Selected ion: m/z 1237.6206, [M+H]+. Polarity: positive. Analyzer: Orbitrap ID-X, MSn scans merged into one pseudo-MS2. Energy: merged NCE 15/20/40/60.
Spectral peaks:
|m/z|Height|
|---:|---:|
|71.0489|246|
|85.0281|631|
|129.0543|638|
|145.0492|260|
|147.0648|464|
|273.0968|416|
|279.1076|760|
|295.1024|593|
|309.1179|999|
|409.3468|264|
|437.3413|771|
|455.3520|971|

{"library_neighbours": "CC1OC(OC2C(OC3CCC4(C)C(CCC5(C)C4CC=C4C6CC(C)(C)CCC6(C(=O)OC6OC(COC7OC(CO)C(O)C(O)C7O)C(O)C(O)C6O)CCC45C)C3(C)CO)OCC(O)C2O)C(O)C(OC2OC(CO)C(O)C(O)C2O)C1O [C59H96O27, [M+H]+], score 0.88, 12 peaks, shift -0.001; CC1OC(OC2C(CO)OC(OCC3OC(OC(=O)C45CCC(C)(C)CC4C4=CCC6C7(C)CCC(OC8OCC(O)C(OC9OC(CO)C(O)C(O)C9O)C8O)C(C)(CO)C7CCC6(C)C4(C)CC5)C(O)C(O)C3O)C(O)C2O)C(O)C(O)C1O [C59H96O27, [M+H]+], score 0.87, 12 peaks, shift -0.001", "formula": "C59H96O27", "class": "Lipids and lipid-like molecules / Prenol lipids", "groups": "ester; alcohol; glycoside", "smiles": "CC1OC(OCC2OC(OCC3OC(OC(=O)C45CCC(C)(C)CC4C4=CCC6C7(C)CCC(OC8OCC(O)C(O)C8OC8OC(CO)C(O)C(O)C8O)C(C)(CO)C7CCC6(C)C4(C)CC5)C(O)C(O)C3O)C(O)C(O)C2O)C(O)C(O)C1O", "name": "Cauloside F"}
